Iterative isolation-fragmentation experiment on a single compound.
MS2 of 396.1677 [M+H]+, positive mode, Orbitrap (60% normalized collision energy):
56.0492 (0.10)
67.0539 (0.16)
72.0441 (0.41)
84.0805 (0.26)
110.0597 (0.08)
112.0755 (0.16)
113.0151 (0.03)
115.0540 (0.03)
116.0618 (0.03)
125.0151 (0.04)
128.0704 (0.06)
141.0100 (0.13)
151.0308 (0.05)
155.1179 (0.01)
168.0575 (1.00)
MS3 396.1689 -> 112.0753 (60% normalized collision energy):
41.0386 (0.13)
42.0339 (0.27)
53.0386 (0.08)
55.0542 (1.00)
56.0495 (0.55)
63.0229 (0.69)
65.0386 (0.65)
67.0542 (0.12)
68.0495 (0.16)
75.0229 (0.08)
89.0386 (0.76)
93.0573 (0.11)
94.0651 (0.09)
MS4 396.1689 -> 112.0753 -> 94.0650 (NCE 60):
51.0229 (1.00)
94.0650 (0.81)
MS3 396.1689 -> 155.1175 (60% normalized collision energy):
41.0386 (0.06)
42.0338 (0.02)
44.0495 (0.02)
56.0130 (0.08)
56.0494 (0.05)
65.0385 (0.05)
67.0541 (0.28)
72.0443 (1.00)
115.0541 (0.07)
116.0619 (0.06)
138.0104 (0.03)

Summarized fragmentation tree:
C19H27ClN3O4+ -(C13H17ClN2O3)-> C6H10NO+ -(H2O)-> C6H8N+
C19H27ClN3O4+ -(C11H12ClNO3)-> C8H15N2O+
{"formula": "C19H26ClN3O4", "smiles": "CCC(NC(=O)C1CCN(C(=O)N(C)C)CC1)(C(=O)O)c1ccc(Cl)cc1"}
